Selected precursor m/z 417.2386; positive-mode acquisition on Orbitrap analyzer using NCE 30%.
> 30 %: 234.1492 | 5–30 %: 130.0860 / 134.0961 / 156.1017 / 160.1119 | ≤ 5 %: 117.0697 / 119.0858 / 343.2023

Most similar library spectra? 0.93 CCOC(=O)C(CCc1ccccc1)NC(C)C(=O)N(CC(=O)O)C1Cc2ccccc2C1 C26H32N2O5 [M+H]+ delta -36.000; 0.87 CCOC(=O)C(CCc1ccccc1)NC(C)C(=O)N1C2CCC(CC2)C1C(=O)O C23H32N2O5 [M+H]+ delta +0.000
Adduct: [M+H]+
What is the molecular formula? C23H32N2O5
For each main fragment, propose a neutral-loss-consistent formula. 234.1492 C14H20NO2+, 156.1017 C8H14NO2+, 130.0860 C6H12NO2+
Chemotaxonomic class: Amino acids, peptides, and analogues
What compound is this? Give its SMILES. CCOC(=O)C(CCc1ccccc1)NC(C)C(=O)N1C(C(=O)O)CC2CCCC21
What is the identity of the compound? Ramipril (Altace)
